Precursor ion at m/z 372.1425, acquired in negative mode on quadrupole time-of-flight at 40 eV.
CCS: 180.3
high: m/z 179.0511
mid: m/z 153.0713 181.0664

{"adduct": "[M-H]-", "formula": "C21H21F2NO3", "rdbe": "11", "smiles": "CN(C(=O)c1ccccc1-c1ccccc1C(=O)O)C1CCC(F)(F)CC1"}
